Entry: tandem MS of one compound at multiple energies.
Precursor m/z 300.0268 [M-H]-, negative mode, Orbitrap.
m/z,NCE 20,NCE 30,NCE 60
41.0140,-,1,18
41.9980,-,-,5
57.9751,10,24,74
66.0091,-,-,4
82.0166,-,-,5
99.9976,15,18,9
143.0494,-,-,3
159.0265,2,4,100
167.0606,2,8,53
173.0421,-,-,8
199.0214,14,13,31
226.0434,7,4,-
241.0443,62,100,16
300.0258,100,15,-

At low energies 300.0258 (C14H10N3OS2-) dominates the spectrum; 159.0265 (C10H7S-) does so at high energies.
Give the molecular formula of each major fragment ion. 199.0214 C12H7OS-, 159.0265 C10H7S-, 99.9976 C2H2N3S-, 57.9751 CNS-
Molecular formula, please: C14H11N3OS2
Translate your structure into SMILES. O=C(CSc1ccc2ccccc2c1)Nc1nncs1
